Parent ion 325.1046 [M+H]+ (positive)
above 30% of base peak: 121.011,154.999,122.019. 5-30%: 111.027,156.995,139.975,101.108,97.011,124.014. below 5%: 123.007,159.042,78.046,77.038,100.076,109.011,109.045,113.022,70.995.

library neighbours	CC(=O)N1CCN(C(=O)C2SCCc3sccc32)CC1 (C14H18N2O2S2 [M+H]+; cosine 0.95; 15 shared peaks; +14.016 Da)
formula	C15H20N2O2S2
precursor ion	C15H21N2O2S2+
smiles	CC(=O)N1CCCN(C(=O)C2SCCc3sccc32)CC1
instrument	Bruker timsTOF Pro 2
collision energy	60 eV
ccs	167.2
